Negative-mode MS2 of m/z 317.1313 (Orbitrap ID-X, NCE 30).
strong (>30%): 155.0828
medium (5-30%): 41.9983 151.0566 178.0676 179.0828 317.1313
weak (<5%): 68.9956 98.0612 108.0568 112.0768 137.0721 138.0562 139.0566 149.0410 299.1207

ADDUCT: [M-H]-
NEUTRAL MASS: 318.1380
PRECURSOR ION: C17H18FN2O3-
FRAGMENTS: 178.0676 C10H9FNO-; 155.0828 C7H11N2O2-; 151.0566 C9H8FO-; 149.0410 C9H6FO-; 41.9983 CNO-
DIAGNOSTIC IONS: 41.9983 = cyanate
FORMULA: C17H19FN2O3
RDBE: 9
GROUPS: amide, lactam, benzene ring, furan, aryl fluoride
SMILES: c1c(F)ccc2oc(CNC(=O)C3CCN(C)C(=O)C3)c(C)c12
